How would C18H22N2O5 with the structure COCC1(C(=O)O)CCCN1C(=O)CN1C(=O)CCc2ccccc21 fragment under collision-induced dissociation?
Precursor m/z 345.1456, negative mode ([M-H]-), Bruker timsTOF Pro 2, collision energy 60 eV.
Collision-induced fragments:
	80.050: 39.3% (C5H6N-)
	128.051: 48.0% (C9H6N-)
	130.067: 35.7% (C9H8N-)
	131.051: 48.4% (C9H7O-)
	143.050: 34.2% (C10H7O-)
	144.045: 53.6% (C9H6NO-)
	146.061: 55.9% (C9H8NO-)
	157.054: 51.7% (C10H7NO-)
	158.061: 100.0% (C10H8NO-)
	168.047: 56.3% (C11H6NO-)
	184.041: 36.9% (C11H6NO2-)
	186.056: 50.2% (C11H8NO2-)
CCS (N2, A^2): 183.7
